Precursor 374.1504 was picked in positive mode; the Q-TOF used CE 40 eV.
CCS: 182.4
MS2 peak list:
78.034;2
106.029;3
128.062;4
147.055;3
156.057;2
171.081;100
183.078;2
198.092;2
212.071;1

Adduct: [M+H]+
Neutral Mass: 373.1426
Precursor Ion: C22H20N3O3+
Fragments: 171.081 C12H11O+; 128.062 C10H8+
Formula: C22H19N3O3
Rdbe: 15
Groups: amide, methoxy, benzene ring, pyridine
Smiles: COc1ccc2cc(CN(C)C(=O)c3cc(-c4cccnc4)on3)ccc2c1
